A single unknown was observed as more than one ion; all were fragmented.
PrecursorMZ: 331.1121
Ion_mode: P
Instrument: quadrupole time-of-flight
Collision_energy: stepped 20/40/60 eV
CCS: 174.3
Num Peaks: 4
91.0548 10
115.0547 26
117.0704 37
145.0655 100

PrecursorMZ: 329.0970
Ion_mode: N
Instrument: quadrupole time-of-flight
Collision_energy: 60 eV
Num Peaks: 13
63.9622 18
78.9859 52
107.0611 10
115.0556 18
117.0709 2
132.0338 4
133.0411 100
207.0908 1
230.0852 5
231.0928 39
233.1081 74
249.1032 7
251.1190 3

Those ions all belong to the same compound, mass 330.1048 from 331.1121 as [M+H]+; 330.1043 from 329.0970 as [M-H]-.
{"formula": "C17H18N2O3S", "fragments": "from the [M-H]- precursor, 233.1081 C16H13N2-, 231.0928 C16H11N2-, 133.0411 C7H5N2O-, 78.9859 CH3O2S-, 63.9622 O2S-", "smiles": "CS(=O)(=O)Nc1ccccc1NC(=O)c1cccc2c1CCC2"}
